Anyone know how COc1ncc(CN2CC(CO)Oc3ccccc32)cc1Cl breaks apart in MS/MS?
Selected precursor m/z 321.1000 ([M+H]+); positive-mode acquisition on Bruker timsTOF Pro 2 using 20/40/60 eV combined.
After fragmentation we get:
BEGIN PEAKS
87.0004[30]
114.9951[5]
128.0268[5] (C6H7ClN+)
156.0220[100] (C7H7ClNO+)
321.1008[2] (C16H18ClN2O3+)
END PEAKS
